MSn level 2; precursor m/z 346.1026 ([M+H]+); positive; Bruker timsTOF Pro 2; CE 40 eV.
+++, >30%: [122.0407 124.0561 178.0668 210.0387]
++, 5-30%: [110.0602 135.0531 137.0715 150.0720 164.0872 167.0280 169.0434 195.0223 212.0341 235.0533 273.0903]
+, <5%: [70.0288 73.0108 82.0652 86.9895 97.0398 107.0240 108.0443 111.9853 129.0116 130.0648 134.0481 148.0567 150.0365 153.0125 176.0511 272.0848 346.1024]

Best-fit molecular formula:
C17H16FN3O2S
Proposed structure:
O=C1C(Sc2nc(=O)ccn2C2CC2)CCN1c1ccccc1F
